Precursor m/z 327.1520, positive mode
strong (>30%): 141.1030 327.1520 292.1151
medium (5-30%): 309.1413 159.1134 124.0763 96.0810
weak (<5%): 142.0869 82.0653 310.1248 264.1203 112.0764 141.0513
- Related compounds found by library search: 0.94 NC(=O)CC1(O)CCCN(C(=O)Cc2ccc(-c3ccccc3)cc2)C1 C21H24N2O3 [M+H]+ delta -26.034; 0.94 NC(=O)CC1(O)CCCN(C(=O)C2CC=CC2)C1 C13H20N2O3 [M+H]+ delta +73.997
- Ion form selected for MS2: [M+H]+
- Formulas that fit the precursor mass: C9H20F2N8OS (-0.5 ppm), C16H20F2N2O3 (+1.6 ppm), C12H27N2O4PS (+5.5 ppm), C14H17F3N6 (-6.0 ppm); 43 CHNOPSFCl formulas within 10 ppm
- Which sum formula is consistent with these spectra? C16H20F2N2O3
- Which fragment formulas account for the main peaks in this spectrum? 309.1413 C16H19F2N2O2+; 292.1151 C16H16F2NO2+; 159.1134 C7H15N2O2+; 141.1030 C7H13N2O+; 96.0810 C6H10N+
- Degrees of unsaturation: 7
- Give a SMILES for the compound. NC(=O)CC1(O)CCCN(C(=O)CCc2ccc(F)cc2F)C1
- Instrument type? Bruker timsTOF Pro 2
- Which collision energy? 20 eV
- CCS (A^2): 165.7
